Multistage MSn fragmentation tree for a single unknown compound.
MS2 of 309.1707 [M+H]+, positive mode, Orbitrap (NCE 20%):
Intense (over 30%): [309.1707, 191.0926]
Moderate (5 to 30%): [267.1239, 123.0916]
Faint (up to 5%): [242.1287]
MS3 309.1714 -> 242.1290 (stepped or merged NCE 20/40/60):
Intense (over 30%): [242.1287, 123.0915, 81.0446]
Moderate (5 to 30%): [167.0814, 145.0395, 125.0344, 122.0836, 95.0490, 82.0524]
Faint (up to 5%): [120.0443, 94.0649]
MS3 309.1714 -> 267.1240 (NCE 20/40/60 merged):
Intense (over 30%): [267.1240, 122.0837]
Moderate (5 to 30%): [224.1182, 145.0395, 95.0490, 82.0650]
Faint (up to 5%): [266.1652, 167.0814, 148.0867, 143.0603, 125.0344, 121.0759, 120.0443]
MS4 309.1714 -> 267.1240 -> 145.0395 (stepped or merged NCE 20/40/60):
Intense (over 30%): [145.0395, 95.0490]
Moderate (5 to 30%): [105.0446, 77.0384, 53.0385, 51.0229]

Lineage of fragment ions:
C18H21N4O+ -(C3H6)-> C15H15N4O+
So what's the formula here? C18H20N4O. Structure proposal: CC(Cc1noc(-c2cnc3n2CCCC3)n1)c1ccccc1.
